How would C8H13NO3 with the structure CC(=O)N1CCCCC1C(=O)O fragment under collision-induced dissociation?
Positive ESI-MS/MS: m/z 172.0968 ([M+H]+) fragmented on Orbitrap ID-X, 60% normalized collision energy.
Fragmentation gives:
Big peaks (above 30% of base peak): 84.0804 [C5H10N+]. Mid-size peaks (5-30%): 43.0177 [C2H3O+]; 56.0492 [C3H6N+]. Small peaks (below 5%): 55.0540 [C4H7+].
